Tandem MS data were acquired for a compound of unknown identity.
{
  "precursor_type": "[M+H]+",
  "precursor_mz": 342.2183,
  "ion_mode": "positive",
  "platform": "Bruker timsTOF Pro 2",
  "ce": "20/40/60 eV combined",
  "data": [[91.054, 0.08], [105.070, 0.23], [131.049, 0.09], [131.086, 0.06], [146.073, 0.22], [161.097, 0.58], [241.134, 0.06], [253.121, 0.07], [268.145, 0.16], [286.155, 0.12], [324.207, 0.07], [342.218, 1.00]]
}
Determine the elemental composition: C20H27N3O2. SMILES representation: CCC(C)n1nc(NC(=O)C2(c3ccc(C)c(OC)c3)CC2)cc1C.
